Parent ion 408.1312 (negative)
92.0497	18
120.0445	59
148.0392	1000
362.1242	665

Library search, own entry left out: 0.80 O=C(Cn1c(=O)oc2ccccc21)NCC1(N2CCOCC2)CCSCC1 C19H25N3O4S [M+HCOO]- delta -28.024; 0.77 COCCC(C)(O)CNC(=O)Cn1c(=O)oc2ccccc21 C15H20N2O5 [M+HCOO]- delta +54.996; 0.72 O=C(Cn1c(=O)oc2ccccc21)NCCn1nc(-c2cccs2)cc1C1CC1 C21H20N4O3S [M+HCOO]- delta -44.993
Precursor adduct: [M+HCOO]-
Formulas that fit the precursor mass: C19H17N5O3 (-0.4 ppm), C13H22ClF4N3O2 (-1.8 ppm), C14H25F4NOS2 (+4.5 ppm); 41 CHNOPSFCl formulas within 5 ppm
Based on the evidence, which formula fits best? C19H17N5O3
Best-matching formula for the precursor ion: C20H18N5O5-
Which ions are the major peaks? 362.1242 C19H16N5O3-
Annotation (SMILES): Cn1nc(-c2cccnc2)cc1CNC(=O)Cn1c(=O)oc2ccccc21
Instrument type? Orbitrap ID-X
Which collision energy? 20% (normalized)
